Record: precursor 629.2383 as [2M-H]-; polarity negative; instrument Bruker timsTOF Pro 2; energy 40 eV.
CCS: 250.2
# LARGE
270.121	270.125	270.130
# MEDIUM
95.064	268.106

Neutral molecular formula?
C16H17N3O4
What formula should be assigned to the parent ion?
C32H33N6O8-
Determine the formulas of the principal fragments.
270.125 C15H16N3O2-
Detected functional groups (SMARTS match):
carboxylic acid; amide; benzene ring; pyrazole
Identify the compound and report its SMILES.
O=C(NC(C(=O)O)c1ccc2c(c1)CCO2)c1cc(CC)[nH]n1
Name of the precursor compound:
2-(2,3-dihydro-1-benzofuran-5-yl)-2-[(5-ethyl-1H-pyrazol-3-yl)formamido]acetic acid
